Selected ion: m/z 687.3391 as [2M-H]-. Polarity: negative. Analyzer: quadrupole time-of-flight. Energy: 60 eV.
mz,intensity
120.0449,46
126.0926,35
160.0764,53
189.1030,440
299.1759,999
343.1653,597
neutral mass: 344.1736
formula: C19H24N2O4
precursor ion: C38H47N4O8-
fragments: 343.1653 C19H23N2O4-, 299.1759 C18H23N2O2-, 189.1030 C11H13N2O-, 160.0764 C10H10NO-, 126.0926 C7H12NO-, 120.0449 C7H6NO-
rdbe: 9
smiles: C1CCCCC1C(=O)N1CCC(NC(=O)c2cccc(C(=O)O)c2)C1
